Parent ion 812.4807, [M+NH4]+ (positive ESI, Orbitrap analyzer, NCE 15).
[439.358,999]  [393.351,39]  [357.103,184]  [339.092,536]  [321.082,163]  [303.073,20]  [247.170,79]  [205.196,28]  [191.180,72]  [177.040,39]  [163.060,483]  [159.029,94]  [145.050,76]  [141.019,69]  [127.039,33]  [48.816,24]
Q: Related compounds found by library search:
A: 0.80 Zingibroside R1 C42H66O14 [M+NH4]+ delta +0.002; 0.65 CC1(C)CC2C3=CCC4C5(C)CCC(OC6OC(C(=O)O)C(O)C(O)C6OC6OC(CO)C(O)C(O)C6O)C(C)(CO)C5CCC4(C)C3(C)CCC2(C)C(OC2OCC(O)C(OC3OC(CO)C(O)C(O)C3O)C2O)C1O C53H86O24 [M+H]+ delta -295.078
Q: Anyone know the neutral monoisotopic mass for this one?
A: 794.4453
Q: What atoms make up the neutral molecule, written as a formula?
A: C42H66O14
Q: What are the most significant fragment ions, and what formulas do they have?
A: 439.358 C30H47O2+, 357.103 C12H21O12+, 339.092 C12H19O11+, 321.082 C12H17O10+, 247.170 C16H23O2+, 163.060 C6H11O5+, 159.029 C6H7O5+, 145.050 C6H9O4+
Q: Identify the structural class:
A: Lipids and lipid-like molecules > Prenol lipids > Terpene glycosides
Q: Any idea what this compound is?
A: Calenduloside G
Q: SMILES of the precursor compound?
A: CC12CCC3C(C)(C)C(OC4OC(C(=O)O)C(O)C(OC5OC(CO)C(O)C(O)C5O)C4O)CCC3(C)C1CC=C1C3CC(C)(C)CCC3(C(=O)O)CCC12C
